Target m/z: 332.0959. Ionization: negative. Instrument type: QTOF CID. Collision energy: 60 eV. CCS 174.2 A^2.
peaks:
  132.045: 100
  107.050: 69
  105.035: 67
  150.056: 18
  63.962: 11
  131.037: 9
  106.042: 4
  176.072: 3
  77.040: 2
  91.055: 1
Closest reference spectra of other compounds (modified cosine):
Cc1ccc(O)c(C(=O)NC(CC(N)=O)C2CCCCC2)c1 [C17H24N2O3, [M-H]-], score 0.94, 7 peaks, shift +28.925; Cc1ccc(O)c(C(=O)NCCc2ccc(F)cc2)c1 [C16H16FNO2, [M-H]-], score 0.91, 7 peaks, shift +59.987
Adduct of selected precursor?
[M-H]-
Possible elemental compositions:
C17H19NO4S (-0.9 ppm), C9H19Cl2F2N7 (-4.6 ppm), C11H24ClNO6S (+5.7 ppm), C11H17FN5O4P (+8.9 ppm); 67 CHNOPSFCl formulas within 10 ppm
Empirical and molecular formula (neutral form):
C17H19NO4S
Structure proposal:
Cc1ccc(O)c(C(=O)NCCS(=O)(=O)Cc2ccccc2)c1
Which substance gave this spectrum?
2-hydroxy-5-methyl-N-(2-phenylmethanesulfonylethyl)benzamide
